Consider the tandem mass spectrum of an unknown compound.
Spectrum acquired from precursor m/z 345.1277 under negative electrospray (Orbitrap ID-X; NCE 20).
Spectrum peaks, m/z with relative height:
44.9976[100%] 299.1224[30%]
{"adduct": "[M+HCOO]-", "formula": "C17H20N2OS", "smiles": "Cc1nc(-c2cccc(NC(=O)C3CCCCC3)c2)cs1"}
